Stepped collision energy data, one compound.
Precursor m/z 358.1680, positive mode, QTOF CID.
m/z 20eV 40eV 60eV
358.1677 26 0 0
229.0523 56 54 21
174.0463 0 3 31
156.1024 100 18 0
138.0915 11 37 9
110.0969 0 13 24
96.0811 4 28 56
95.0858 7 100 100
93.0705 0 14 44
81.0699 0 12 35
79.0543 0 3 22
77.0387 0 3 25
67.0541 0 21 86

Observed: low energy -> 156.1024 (C8H14NO2+) base peak; high energy -> 95.0858 (C7H11+) base peak.
Q: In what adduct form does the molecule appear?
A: [M+H]+
Q: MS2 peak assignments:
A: 229.0523 C11H6FN4O+; 174.0463 C9H5FN3+; 156.1024 C8H14NO2+; 138.0915 C8H12NO+; 110.0969 C7H12N+; 96.0811 C6H10N+; 95.0858 C7H11+; 81.0699 C6H9+
Q: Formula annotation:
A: C18H20FN5O2
Q: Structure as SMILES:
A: N#Cc1c(F)cccc1-n1ccc(NC(=O)N2CCC(CCO)CC2)n1
